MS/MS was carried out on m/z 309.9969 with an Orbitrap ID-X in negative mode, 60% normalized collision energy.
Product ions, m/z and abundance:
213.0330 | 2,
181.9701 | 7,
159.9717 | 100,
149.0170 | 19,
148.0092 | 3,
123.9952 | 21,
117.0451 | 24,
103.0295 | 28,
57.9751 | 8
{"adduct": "[M-H]-", "formula": "C13H11Cl2N3S", "fragments": "159.9717 C6H4Cl2N-; 123.9952 C6H3ClN-; 57.9751 CNS-", "name": "1-(2,4-dichlorophenyl)-3-(pyridin-4-ylmethyl)thiourea", "smiles": "S=C(NCc1ccncc1)Nc1ccc(Cl)cc1Cl"}
